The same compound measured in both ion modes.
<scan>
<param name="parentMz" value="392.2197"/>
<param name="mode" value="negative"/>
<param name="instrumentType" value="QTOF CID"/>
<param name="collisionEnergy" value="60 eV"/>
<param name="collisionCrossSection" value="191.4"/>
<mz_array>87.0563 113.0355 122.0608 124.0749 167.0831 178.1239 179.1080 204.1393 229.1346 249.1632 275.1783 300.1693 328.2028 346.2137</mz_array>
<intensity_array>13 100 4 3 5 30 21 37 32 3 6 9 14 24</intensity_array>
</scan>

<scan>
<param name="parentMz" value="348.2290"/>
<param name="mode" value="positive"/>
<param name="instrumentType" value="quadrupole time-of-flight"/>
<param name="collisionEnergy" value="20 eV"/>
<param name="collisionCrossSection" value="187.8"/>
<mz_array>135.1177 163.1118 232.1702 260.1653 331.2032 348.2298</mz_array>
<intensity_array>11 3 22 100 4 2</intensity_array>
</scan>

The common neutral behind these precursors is 347.2215 from 392.2197 as [M+HCOO]-; 347.2217 from 348.2290 as [M+H]+.
FORMULA	C19H29N3O3
FRAGMENTS	from the [M+H]+ precursor, 331.2032 C19H27N2O3+; 260.1653 C16H22NO2+; 232.1702 C15H22NO+; 135.1177 C10H15+
SMILES	CC(NC(=O)C1CCCN1C(=O)C12CC3CC(CC(C3)C1)C2)C(N)=O
